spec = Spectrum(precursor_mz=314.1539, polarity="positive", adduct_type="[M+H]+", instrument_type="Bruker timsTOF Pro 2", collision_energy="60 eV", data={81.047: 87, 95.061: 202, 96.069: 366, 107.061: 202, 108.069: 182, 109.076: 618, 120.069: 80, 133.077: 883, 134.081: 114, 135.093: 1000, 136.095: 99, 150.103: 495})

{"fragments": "150.103 C8H12N3+, 135.093 C8H11N2+, 133.077 C8H9N2+, 109.076 C6H9N2+, 108.069 C6H8N2+, 107.061 C6H7N2+, 96.069 C5H8N2+, 95.061 C5H7N2+", "formula": "C14H23N3O3S", "groups": "amide; imidazole", "smiles": "CCCS(=O)(=O)C(C)C(=O)NC1CCc2nc(C)cn2C1", "name": "N-{2-methyl-5H,6H,7H,8H-imidazo[1,2-a]pyridin-6-yl}-2-(propane-1-sulfonyl)propanamide"}
